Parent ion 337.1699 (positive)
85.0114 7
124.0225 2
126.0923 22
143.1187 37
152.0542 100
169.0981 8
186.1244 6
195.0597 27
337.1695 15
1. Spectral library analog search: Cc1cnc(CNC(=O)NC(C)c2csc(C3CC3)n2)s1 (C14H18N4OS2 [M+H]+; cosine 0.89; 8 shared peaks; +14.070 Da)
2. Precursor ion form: [M+H]+
3. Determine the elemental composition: C16H24N4O2S
4. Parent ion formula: C16H25N4O2S+
5. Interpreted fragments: 195.0597 C9H11N2OS+, 169.0981 C8H13N2O2+, 152.0542 C8H10NS+, 143.1187 C7H15N2O+, 126.0923 C7H12NO+
6. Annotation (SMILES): CC(NC(=O)N1CCCC(CC(N)=O)C1)c1csc(C2CC2)n1
7. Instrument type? Bruker timsTOF Pro 2
8. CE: stepped 20/40/60 eV
9. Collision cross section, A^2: 178.3
